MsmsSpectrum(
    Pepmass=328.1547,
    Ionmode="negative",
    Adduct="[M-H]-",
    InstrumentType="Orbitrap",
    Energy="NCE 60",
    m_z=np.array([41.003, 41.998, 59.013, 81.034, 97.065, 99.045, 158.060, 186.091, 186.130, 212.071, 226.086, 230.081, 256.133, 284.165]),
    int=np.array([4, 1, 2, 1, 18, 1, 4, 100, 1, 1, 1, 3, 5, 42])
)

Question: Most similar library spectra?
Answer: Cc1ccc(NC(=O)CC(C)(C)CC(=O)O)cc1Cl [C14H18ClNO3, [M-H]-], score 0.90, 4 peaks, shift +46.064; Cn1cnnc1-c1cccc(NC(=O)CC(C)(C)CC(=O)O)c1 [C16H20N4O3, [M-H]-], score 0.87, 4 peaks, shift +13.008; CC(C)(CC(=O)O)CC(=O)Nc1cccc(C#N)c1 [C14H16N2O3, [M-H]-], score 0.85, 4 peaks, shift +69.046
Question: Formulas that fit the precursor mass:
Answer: C14H24ClN5O2 (+0.4 ppm), C19H23NO4 (-2.2 ppm), C9H25Cl2N9 (+3.0 ppm), C13H28ClNO6 (+4.4 ppm); 18 CHNOPSFCl formulas within 5 ppm
Question: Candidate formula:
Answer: C19H23NO4
Question: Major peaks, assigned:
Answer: 284.165 C18H22NO2-, 256.133 C16H18NO2-, 230.081 C13H12NO3-, 186.091 C12H12NO-, 158.060 C10H8NO-, 97.065 C6H9O-, 41.003 C2HO-
Question: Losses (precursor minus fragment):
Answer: CO2 (carbon dioxide) to 284.165
Question: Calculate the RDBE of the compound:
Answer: 9
Question: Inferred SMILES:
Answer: N(C(=O)CC(C)(C)CC(=O)O)c1ccc2oc3c(c2c1)CCCC3
